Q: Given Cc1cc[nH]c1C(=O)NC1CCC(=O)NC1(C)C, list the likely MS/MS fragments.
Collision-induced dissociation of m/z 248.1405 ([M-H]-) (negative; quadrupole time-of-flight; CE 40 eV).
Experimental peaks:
80.0514 | 100 (C5H6N-); 105.0465 | 17 (C6H5N2-); 123.0562 | 44 (C6H7N2O-); 124.0758 | 4 (C7H10NO-); 141.1027 | 10 (C7H13N2O-)
Ion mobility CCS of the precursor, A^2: 163.3
